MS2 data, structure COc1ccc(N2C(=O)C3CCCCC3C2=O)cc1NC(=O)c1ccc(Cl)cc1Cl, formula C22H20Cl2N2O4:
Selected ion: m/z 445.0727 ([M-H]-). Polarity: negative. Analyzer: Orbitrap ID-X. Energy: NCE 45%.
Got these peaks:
144.9609 : 0.74 C6H3Cl2-
256.0838 : 0.73 C14H12N2O3-
299.1028 : 1.00 C16H15N2O4-
